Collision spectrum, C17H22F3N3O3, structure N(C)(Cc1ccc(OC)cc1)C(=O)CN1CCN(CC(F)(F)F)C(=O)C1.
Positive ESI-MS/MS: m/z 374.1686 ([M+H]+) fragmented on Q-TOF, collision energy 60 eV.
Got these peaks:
dominant [30-100%]:
121.0651
intermediate [5-30%]:
77.0390, 78.0465, 91.0547
minor [0-5%]:
106.0420, 167.0802
